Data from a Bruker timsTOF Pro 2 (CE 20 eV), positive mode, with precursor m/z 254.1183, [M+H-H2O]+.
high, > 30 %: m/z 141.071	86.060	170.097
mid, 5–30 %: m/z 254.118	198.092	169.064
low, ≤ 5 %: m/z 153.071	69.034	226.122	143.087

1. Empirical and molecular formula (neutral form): C16H17NO3
2. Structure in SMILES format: c1ccc(CC(=O)NCC(C)C(=O)O)c2ccccc12
3. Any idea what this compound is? 2-methyl-3-[2-(naphthalen-1-yl)acetamido]propanoic acid
